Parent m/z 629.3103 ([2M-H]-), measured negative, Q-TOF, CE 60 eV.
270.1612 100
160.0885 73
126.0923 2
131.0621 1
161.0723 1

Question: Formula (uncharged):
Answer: C17H21N3O3
Question: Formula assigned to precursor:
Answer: C34H41N6O6-
Question: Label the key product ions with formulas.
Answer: 270.1612 C16H20N3O-; 160.0885 C9H10N3-
Question: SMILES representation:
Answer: Cc1ccc2[nH]c(CNC(=O)C(C(=O)O)C3CCCC3)nc2c1
